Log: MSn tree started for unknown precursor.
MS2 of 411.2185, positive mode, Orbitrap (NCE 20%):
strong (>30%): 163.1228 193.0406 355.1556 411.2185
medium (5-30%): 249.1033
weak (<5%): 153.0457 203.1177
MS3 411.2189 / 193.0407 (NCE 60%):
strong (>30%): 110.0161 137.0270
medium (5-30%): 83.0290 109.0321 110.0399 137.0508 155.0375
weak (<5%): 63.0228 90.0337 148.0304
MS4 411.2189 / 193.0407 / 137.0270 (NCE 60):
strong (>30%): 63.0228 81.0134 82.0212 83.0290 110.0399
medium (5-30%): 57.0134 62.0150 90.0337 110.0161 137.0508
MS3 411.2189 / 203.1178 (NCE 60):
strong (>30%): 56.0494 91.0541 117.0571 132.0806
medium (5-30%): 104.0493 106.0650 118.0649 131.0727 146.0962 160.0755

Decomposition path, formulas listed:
C23H28FN4O2+, minus C14H22N2 gives C9H6FN2O2+
C23H28FN4O2+, minus C11H13FN2O gives C12H15N2O+
Question: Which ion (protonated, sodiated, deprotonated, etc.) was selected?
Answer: [M+H]+
Question: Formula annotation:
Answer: C23H27FN4O2
Question: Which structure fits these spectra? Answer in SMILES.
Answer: CC(C)(C)n1c(=O)c2ccc(F)cc2n1CC(=O)N1CCN(c2ccccc2)CC1
Question: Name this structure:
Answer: 2-TERT-BUTYL-6-FLUORO-1-[2-OXO-2-(4-PHENYLPIPERAZIN-1-YL)ETHYL]-2,3-DIHYDRO-1H-INDAZOL-3-ONE
